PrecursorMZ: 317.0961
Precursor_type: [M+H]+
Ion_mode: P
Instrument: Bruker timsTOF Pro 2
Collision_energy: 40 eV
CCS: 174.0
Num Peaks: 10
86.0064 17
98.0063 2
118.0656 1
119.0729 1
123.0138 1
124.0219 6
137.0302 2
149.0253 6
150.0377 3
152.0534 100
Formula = C16H16N2O3S
Smiles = c1csc(C2(NC(=O)c3ccc(C(=O)O)cc3)CCCC2)n1
